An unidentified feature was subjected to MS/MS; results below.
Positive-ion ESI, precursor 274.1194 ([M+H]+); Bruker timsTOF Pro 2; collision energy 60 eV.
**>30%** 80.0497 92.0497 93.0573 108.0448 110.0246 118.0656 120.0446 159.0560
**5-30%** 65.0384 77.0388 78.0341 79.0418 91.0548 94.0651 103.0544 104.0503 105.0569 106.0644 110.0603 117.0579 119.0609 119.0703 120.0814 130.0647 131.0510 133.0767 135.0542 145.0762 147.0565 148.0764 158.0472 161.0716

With [M+H]+ as the ion type, we get M = 274.1194 - 1.0073 = 273.1121.
There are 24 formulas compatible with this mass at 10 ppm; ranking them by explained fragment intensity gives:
C14H15N3O3 +2.9 ppm, 99%
C8H16N7O2P +6.6 ppm, 99%
C12H12FN7 -6.2 ppm, 92%
Coverage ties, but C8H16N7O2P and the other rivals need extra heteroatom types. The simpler C14H15N3O3 is right (+2.9 ppm; RDBE 9).
The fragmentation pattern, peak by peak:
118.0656 C8H8N+, loss of C6H8N2O3
108.0448 C6H6NO+, loss of C8H10N2O2
93.0573 C6H7N+, loss of C8H9N2O3
92.0497 C6H6N+, loss of C8H10N2O3
80.0497 C5H6N+, loss of C9H10N2O3
Substructures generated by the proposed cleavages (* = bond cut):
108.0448 *OC(*)c1cccnc1
93.0573 *C(*)c1cccnc1
92.0497 *C(*)c1cccnc1
80.0497 *c1cccnc1
Structure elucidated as Cc1cc(C(=O)NC2CCOC2c2cccnc2)no1; its formula is C14H15N3O3.
